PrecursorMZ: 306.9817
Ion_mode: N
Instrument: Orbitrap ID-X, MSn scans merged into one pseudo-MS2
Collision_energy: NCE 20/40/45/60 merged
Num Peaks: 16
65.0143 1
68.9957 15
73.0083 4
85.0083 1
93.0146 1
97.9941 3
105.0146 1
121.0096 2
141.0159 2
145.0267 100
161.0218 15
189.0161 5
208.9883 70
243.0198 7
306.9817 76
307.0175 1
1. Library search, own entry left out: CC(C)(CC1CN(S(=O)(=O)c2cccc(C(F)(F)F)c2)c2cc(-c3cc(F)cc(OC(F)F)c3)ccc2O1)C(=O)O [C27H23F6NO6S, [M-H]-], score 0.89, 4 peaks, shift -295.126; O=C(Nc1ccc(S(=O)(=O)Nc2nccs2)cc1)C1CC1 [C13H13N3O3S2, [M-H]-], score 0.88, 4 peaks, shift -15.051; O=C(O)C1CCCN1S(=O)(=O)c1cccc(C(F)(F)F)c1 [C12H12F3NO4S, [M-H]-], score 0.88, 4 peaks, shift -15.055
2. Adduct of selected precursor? [M-H]-
3. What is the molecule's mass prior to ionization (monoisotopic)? 307.9901
4. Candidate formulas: C9H5N6O3PS (+2.7 ppm), C10H7F3N2O2S2 (-3.7 ppm), C16H5FN2S2 (+3.8 ppm); 39 CHNOPSFCl formulas within 5 ppm
5. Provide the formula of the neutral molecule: C10H7F3N2O2S2
6. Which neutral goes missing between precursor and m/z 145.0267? C3H2N2O2S2
7. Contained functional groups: sulfonamide; benzene ring; thiazole; trifluoromethyl
8. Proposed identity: N-(1,3-thiazol-2-yl)-3-(trifluoromethyl)benzenesulfonamide
9. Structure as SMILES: N(c1nccs1)S(=O)(=O)c1cccc(C(F)(F)F)c1
